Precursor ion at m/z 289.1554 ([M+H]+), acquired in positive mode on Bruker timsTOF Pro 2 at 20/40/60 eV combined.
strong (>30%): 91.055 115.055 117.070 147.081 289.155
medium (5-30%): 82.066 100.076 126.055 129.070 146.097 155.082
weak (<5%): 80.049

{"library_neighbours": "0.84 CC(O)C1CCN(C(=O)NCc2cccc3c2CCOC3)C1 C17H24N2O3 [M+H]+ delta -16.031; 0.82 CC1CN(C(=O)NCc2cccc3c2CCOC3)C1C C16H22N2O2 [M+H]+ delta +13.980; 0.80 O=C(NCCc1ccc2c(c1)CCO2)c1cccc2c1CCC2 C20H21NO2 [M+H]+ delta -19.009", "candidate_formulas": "C8H22ClFN6O2 (+1.5 ppm), C16H20N2O3 (+2.5 ppm), C15H25ClO3 (-3.8 ppm), C11H21ClN6O (+5.5 ppm), C11H20F4N2O2 (+7.1 ppm); 20 CHNOPSFCl formulas within 10 ppm", "formula": "C16H20N2O3", "precursor_ion": "C16H21N2O3+", "fragments": "147.081 C10H11O+, 117.070 C9H9+, 115.055 C9H7+, 100.076 C5H10NO+, 91.055 C7H7+", "smiles": "O=C(NCc1cccc2c1CCOC2)N1CC2CC2(O)C1", "name": "N-[(3,4-dihydro-1H-2-benzopyran-5-yl)methyl]-1-hydroxy-3-azabicyclo[3.1.0]hexane-3-carboxamide"}
